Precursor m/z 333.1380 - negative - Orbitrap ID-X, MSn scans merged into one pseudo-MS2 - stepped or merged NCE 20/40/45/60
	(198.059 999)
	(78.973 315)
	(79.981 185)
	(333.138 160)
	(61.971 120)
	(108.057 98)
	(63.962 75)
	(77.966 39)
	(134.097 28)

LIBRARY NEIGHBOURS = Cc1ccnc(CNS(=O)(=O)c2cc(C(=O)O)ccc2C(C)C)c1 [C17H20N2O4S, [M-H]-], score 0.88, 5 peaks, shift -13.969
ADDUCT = [M-H]-
FORMULA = C16H22N4O2S
FRAGMENTS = 198.059 C9H12NO2S-, 108.057 C5H6N3-, 79.981 H2NO2S-, 78.973 HNO2S-, 77.966 NO2S-, 63.962 O2S-, 61.971 NOS-
SMILES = Cc1ccc(NCCNS(=O)(=O)c2cc(C)c(C)cc2C)nn1
